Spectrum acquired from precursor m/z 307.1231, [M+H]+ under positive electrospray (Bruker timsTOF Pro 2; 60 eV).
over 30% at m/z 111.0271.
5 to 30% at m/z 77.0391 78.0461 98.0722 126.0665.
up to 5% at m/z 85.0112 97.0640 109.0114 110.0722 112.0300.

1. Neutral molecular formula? C14H18N4O2S
2. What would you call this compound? 1-[2-(3-methyl-1H-1,2,4-triazol-5-yl)morpholin-4-yl]-2-(thiophen-2-yl)propan-1-one
3. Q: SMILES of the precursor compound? Cc1n[nH]c(C2CN(C(=O)C(C)c3cccs3)CCO2)n1
